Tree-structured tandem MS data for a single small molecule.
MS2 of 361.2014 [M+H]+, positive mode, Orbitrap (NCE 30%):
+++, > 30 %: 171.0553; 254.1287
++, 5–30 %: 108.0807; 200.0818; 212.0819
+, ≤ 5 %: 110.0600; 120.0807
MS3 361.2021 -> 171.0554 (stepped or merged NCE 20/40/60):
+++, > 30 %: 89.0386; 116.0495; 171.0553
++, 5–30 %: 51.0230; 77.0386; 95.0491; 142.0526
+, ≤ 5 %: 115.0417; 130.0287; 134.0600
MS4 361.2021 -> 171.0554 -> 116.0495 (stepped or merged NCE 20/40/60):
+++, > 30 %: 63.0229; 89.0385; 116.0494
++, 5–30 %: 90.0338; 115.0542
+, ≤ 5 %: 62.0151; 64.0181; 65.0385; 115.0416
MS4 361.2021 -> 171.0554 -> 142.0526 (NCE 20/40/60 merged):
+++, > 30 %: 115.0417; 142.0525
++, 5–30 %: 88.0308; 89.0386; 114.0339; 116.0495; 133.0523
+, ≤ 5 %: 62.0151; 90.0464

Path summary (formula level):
C22H25N4O+ -(C12H18N2)-> C10H7N2O+ -(C2HNO)-> C8H6N+
C22H25N4O+ -(C12H18N2)-> C10H7N2O+ -(CHO)-> C9H6N2+
Q: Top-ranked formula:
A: C22H24N4O
Q: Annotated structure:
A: CN(c1ccccc1)C1CCN(C(=O)c2ccnn2-c2ccccc2)CC1
